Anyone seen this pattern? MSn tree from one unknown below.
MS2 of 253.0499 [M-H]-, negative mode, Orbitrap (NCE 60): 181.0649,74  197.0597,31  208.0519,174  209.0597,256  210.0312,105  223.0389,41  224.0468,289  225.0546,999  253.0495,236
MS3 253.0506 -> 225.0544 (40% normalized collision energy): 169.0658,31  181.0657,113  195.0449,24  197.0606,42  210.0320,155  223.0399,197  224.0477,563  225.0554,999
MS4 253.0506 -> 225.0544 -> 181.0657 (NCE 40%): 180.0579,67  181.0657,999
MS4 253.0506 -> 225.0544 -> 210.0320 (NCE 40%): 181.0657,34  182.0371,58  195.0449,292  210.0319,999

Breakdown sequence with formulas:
C15H9O4- -(CO)-> C14H9O3- -(CO2)-> C13H9O-
C15H9O4- -(CO)-> C14H9O3- -(CH3)-> C13H6O3-
Formula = C15H10O4
Class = Benzenoids / Anthracenes
Np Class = Polyketides; Polycyclic aromatic polyketides
Smiles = Cc1c(O)cc2c(c1O)C(=O)c1ccccc1C2=O
Name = Rubiadin
Reported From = Morinda citrifolia, Rubia tinctorum, Rubia cordifolia, Morinda elliptica and 26 more
